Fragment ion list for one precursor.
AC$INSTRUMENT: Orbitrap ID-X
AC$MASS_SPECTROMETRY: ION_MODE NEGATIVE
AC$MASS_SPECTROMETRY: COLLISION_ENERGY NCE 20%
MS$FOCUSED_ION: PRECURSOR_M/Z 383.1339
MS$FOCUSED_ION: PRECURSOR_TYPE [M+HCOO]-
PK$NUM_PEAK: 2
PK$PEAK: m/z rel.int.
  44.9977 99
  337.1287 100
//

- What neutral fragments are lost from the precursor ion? CH2O2 (formic acid from the adduct) to 337.1287
- Based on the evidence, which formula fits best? C16H17F3N4O
- SMILES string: O=C(c1ncccc1C(F)(F)F)N1CCC(Cc2ncc[nH]2)CC1
